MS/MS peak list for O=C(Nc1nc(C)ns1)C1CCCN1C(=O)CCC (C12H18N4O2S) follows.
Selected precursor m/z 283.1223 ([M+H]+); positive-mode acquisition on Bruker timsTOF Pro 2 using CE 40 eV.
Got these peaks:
small [up to 5%]: m/z 140.108, 116.028
medium [5 to 30%]: m/z 168.103
large [over 30%]: m/z 70.066
